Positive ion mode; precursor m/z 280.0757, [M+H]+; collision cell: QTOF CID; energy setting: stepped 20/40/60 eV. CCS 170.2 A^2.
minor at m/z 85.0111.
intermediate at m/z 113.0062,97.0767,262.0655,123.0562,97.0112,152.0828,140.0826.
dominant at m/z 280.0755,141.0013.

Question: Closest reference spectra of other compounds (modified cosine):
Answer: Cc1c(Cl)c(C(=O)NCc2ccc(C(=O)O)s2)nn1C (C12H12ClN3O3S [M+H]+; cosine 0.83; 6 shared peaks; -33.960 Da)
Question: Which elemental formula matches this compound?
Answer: C12H13N3O3S
Question: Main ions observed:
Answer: 141.0013 C6H5O2S+; 113.0062 C5H5OS+; 97.0767 C5H9N2+
Question: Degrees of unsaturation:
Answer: 8
Question: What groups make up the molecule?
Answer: carboxylic acid, amide, thiophene, pyrazole
Question: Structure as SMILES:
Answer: n1(C)nc(C)cc1C(=O)NCc1ccc(C(=O)O)s1
